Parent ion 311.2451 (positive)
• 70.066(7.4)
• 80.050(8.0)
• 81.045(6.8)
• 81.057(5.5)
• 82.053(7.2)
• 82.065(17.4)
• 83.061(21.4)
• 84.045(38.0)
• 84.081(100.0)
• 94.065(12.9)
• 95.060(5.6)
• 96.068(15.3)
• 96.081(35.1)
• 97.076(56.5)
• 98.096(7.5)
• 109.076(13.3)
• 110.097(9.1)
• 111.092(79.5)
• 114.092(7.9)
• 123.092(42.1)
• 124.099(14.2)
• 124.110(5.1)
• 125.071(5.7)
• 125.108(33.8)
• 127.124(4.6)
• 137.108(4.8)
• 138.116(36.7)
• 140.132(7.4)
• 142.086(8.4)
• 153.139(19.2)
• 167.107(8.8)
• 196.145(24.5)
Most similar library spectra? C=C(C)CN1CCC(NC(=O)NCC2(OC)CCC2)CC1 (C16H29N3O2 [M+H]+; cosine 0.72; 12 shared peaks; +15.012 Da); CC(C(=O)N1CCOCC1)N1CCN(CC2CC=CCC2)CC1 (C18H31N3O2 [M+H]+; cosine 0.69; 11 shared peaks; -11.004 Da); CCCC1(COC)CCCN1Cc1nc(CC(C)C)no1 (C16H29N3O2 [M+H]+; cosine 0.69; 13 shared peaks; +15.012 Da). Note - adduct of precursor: [M+H]+. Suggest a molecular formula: C16H30N4O2. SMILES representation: CCN1CCN(C2CN(C(=O)N3CC(C)OC(C)C3)C2)CC1. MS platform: Bruker timsTOF Pro 2. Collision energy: 60 eV. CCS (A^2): 179.7.
